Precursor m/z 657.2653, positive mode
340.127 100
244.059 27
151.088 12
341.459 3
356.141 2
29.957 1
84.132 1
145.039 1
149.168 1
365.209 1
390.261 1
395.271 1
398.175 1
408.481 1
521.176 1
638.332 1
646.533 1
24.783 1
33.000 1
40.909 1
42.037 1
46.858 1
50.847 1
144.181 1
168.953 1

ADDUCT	[2M+Na]+
FORMULA	C16H19N3O4
SMILES	COc1ccc(NC(=O)CCn2nc(C)cc2C)c(C(=O)O)c1
INSTRUMENT	Bruker timsTOF Pro 2
COLLISION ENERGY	20/40/60 eV combined
CCS	237.0
